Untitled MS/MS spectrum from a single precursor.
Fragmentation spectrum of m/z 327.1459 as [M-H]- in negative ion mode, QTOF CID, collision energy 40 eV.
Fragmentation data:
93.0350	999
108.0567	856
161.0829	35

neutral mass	328.1535
precursor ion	C17H19N4O3-
fragments	161.0829 C8H9N4-; 108.0567 C5H6N3-; 93.0350 C6H5O-
formula	C17H20N4O3
rdbe	10
groups	carboxylic acid, tertiary amine, benzene ring, piperazine, pyrimidine
smiles	O=C(O)c1ccccc1OCCN1CCN(c2ncccn2)CC1
